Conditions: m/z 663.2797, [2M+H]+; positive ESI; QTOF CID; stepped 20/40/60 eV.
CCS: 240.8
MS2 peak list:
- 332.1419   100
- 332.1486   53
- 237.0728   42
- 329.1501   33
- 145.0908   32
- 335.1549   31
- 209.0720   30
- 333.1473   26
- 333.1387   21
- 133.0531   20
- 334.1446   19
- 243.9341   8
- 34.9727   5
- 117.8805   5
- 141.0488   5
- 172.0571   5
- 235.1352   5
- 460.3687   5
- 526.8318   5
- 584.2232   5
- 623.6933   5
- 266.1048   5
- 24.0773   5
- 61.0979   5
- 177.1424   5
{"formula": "C17H21N3O2S", "groups": "aniline nitrogen; sulfonamide; benzene ring; imidazole", "smiles": "CCC(C)n1cnc(S(=O)(=O)N2CC3(CC3)c3ccccc32)c1"}
